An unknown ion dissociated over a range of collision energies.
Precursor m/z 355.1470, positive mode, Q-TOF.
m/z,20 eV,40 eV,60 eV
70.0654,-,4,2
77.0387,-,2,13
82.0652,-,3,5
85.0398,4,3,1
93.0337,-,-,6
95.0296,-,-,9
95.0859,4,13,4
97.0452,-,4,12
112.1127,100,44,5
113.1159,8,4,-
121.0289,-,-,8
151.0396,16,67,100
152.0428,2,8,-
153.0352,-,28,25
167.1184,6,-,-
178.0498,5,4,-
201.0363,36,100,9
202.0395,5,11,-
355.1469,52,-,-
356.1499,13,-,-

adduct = [M+H-2H2O]+
fragments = 201.0363 C12H9OS+, 112.1127 C7H14N+, 95.0859 C7H11+, 77.0387 C6H5+
formula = C20H26N2O4S
smiles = COc1ccc2sc(C(=O)N3CCCC(N(C)CC(=O)O)CC3)c(C)c2c1
name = 2-{[1-(5-methoxy-3-methyl-1-benzothiophene-2-carbonyl)azepan-4-yl](methyl)amino}acetic acid
